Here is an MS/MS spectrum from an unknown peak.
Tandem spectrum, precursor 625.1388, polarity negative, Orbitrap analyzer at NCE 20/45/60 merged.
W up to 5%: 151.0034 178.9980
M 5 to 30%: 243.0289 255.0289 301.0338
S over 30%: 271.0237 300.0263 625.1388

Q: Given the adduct [M-H]-, what is the neutral mass? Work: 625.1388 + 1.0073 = 626.1461 Da.
Candidate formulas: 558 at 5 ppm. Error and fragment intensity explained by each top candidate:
C25H20F6N8O5 0.0 ppm, 100%
C29H24F2N4O10 0.0 ppm, 100%
C27H30O17 -3.6 ppm, 100%
Equal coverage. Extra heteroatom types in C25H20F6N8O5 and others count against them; C27H30O17 stands (-3.6 ppm, RDBE 13).
Breaking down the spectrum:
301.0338 C15H9O7-, loss of C12H20O10
300.0263 C15H8O7-, loss of C12H21O10
271.0237 C14H7O6-, loss of C13H22O11
255.0289 C14H7O5-, loss of C13H22O12
151.0034 C7H3O4-, loss of C20H26O13; flavonoid A-ring RDA ion (1,3A-)
The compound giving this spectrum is Baimaside, C27H30O17, SMILES O=c1c(OC2OC(CO)C(O)C(O)C2OC2OC(CO)C(O)C(O)C2O)c(-c2ccc(O)c(O)c2)oc2cc(O)cc(O)c12.
Where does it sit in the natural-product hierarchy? Shikimates and Phenylpropanoids / Flavonoids
What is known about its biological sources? Equisetum arvense, Warburgia stuhlmannii and 14 more
